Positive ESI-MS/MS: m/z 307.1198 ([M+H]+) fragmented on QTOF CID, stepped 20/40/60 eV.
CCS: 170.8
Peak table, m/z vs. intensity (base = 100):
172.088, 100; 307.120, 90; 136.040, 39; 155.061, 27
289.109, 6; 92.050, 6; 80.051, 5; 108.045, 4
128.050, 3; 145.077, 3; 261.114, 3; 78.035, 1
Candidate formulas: C9H16ClFN8O (+1.8 ppm), C17H14N4O2 (+2.8 ppm), C7H20F2N6OS2 (+5.6 ppm); 45 CHNOPSFCl formulas within 10 ppm. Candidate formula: C17H14N4O2. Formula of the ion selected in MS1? C17H15N4O2+. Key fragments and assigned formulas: 289.109 C17H13N4O+, 172.088 C10H10N3+, 155.061 C10H7N2+, 136.040 C7H6NO2+, 92.050 C6H6N+. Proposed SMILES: Cc1cc(=O)c(C(=O)Nc2ccc(-c3ccccn3)cn2)c[nH]1.
